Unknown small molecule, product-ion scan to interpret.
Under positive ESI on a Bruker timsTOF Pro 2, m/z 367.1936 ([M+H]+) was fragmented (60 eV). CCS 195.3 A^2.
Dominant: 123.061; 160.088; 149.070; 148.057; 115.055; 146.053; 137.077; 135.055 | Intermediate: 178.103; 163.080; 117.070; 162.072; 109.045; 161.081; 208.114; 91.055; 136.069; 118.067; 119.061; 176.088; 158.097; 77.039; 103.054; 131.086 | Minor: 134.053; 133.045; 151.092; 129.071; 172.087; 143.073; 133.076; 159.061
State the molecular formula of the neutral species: C21H23FN4O. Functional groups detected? tertiary amine; benzene ring; morpholine; aryl fluoride. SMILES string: Cc1cc(C2CN(Cc3nnc(-c4ccccc4)n3C)CCO2)ccc1F.
